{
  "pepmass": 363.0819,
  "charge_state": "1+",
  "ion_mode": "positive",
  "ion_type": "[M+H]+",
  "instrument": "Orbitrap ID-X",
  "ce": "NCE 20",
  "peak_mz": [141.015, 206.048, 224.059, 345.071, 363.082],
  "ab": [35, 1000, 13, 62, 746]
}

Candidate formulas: C17H13ClF2N4O (+0.1 ppm), C16H13F2N4O2P (+0.6 ppm), C20H12ClFN4 (+3.2 ppm), C17H18N2O3S2 (-3.5 ppm); 71 CHNOPSFCl formulas within 5 ppm. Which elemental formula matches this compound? C17H13ClF2N4O. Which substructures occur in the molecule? amide; benzene ring; aryl fluoride; aryl chloride. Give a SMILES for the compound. O=C(NCCc1nc(-c2ccc(Cl)cc2)n[nH]1)c1cc(F)cc(F)c1.
